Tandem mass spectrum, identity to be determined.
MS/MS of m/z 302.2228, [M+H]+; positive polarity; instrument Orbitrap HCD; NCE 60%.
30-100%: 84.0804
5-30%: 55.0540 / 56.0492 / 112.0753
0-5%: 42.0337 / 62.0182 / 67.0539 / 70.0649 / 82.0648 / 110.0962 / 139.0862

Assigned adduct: [M+H]+. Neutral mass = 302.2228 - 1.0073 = 301.2155 Da.
Searched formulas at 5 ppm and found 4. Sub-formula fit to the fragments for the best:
C18H27N3O +0.4 ppm, 98%
C8H25F2N9O +1.7 ppm, 0%
C15H28FN3O2 -3.4 ppm, 98%
C13H27F4N3 +4.7 ppm, 0%
Equal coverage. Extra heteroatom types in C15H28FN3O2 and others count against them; C18H27N3O stands (+0.4 ppm, RDBE 7).
The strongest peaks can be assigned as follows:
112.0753 C6H10NO+, loss of C12H18N2
84.0804 C5H10N+, loss of C13H18N2O; tetrahydropyridinium (piperidine type)
67.0539 C5H7+, loss of C13H21N3O
56.0492 C3H6N+, loss of C15H22N2O
55.0540 C4H7+, loss of C14H21N3O
42.0337 C2H4N+, loss of C16H24N2O
Which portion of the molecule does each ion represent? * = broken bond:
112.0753 *C(=O)N1CCCC(*)C1
55.0540 *CCCC*
The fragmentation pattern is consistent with Cc1ccc(C)c(NC(=O)N2CCCC(N3CCCC3)C2)c1, formula C18H27N3O.
